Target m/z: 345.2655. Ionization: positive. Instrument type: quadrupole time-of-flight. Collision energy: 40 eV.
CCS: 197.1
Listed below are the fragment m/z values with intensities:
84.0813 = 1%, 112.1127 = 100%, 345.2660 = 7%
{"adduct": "[M+H]+", "formula": "C20H32N4O", "smiles": "O=C(c1cnn(CCN2CCCCC2)c1)N1CCC2(CCCCC2)C1"}
